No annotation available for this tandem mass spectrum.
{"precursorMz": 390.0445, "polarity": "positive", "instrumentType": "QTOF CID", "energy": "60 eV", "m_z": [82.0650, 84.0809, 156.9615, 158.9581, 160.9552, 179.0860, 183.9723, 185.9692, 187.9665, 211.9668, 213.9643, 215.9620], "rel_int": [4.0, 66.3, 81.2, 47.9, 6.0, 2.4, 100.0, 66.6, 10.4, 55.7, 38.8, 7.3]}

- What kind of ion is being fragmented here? [M+H]+
- Single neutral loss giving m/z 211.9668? C6H14N2O2S
- Anything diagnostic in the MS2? 84.0809 = tetrahydropyridinium (piperidine type)
- What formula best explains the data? C15H17Cl2N3O3S
- Moieties: amide, sulfonamide, benzene ring, indole, piperidine, aryl chloride
- SMILES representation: CS(=O)(=O)NC1CCN(C(=O)c2[nH]c3ccc(Cl)cc3c2Cl)CC1
